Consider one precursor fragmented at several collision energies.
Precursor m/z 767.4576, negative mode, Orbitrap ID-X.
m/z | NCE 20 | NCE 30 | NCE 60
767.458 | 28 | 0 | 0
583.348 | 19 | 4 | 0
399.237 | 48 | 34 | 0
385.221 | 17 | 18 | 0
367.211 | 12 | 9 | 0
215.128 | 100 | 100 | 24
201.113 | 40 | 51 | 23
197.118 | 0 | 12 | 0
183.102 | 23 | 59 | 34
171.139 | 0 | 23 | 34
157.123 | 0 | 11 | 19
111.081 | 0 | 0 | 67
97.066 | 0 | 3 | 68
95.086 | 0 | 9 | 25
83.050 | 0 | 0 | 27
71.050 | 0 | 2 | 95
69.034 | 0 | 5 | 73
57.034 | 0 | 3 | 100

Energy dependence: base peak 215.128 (C11H19O4-) at low CE -> 57.034 (C3H5O-) at high CE.
{"adduct": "[M-H]-", "fragments": "583.348 C31H51O10-, 399.237 C21H35O7-, 385.221 C20H33O7-, 367.211 C20H31O6-, 215.128 C11H19O4-, 201.113 C10H17O4-, 197.118 C11H17O3-, 183.102 C10H15O3-", "formula": "C41H68O13", "class": "Organic acids and derivatives > Carboxylic acids and derivatives > Tetracarboxylic acids and derivatives", "smiles": "C(C(O)CC)C1CCC(C(C)C(=O)OC(C)CC2CCC(C(C)C(=O)OC(C)CC3CCC(C(C)C(=O)OC(C)CC4CCC(C(C)C(=O)O)O4)O3)O2)O1"}
